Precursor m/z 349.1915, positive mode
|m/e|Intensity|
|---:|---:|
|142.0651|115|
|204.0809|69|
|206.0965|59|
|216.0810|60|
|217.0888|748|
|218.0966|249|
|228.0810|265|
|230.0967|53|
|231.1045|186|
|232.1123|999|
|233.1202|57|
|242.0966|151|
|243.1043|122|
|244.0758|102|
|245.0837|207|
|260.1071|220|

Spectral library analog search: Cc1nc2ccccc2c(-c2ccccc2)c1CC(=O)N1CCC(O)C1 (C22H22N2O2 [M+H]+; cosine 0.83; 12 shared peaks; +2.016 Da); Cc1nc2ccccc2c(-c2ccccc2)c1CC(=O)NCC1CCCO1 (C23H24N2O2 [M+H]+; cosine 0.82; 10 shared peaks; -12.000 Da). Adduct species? [M+H]+. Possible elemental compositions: C15H29F4O2P (+0.3 ppm), C22H24N2O2 (+1.3 ppm), C10H27F2N6O3P (-2.3 ppm), C17H25ClN6 (+3.7 ppm); 21 CHNOPSFCl formulas within 5 ppm. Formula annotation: C22H24N2O2. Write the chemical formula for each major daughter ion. 232.1123 C17H14N+; 228.0810 C17H10N+; 217.0888 C16H11N+. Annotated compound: Acrivastine. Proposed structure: Cc1ccc(C(=CCN2CCCC2)c2cccc(C=CC(=O)O)n2)cc1. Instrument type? Orbitrap ID-X. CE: 60% (normalized).
